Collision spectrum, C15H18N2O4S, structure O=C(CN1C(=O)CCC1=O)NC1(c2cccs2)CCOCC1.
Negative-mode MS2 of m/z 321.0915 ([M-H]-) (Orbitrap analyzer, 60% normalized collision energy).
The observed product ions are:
strong (>30%): 82.9954 [C4H3S-] 84.0084 [C3H2NO2-] 98.0241 [C4H4NO2-] 109.0400 [C5H5N2O-]
medium (5-30%): 41.9981 [CNO-] 97.0401 [C4H5N2O-] 112.0397 [C5H6NO2-] 141.9962
